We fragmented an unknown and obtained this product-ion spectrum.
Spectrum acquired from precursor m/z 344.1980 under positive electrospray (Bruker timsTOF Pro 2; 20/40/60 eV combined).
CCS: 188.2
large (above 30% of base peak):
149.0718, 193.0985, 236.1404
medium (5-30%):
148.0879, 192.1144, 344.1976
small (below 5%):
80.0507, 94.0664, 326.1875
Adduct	[M+H]+
Neutral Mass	343.1896
Fragments	326.1875 C19H24N3O2+, 236.1404 C12H18N3O2+, 193.0985 C10H13N2O2+, 192.1144 C10H14N3O+, 149.0718 C8H9N2O+, 148.0879 C8H10N3+
Formula	C19H25N3O3
Groups	amide; benzene ring; pyrazole
Smiles	Cc1ccccc1OCCNC(=O)c1nn(C)c2c1CC(C)OC2C
Name	rac-(5R,7S)-1,5,7-trimethyl-N-[2-(2-methylphenoxy)ethyl]-1H,4H,5H,7H-pyrano[3,4-c]pyrazole-3-carboxamide
